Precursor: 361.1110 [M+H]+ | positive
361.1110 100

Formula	C19H18ClFN2O2
Instrument	Orbitrap ID-X
Collision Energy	NCE 20%
